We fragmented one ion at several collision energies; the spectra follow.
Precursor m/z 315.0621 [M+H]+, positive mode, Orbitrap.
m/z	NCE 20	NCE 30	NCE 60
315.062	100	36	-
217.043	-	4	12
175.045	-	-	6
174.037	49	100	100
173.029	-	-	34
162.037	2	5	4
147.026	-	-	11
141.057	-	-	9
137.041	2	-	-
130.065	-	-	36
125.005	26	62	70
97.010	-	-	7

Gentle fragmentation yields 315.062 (C16H15N2OS2+) as the main ion, while stronger fragmentation makes 174.037 (C10H8NS+) the main ion.
{"fragments": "217.043 C11H9N2OS+; 174.037 C10H8NS+; 173.029 C10H7NS+; 125.005 C6H5OS+", "formula": "C16H14N2OS2", "smiles": "Cc1ccc(C(=O)NCc2cccnc2-c2ccsc2)s1"}
